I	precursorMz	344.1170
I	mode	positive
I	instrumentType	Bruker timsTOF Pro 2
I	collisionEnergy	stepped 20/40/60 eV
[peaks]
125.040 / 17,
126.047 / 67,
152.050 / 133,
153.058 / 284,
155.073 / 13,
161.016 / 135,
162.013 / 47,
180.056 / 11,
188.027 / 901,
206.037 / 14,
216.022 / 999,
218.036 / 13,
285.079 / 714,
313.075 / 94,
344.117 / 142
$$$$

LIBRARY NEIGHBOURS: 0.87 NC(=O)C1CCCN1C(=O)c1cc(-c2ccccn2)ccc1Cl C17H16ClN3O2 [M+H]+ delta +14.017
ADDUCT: [M+H]+
FORMULA: C18H18ClN3O2
RDBE: 11
GROUPS: amide; benzene ring; pyridine; pyrrolidine; aryl chloride
SMILES: CNC(=O)C1CCCN1C(=O)c1cncc(-c2ccc(Cl)cc2)c1
NAME: 1-[5-(4-chlorophenyl)pyridine-3-carbonyl]-N-methylpyrrolidine-2-carboxamide
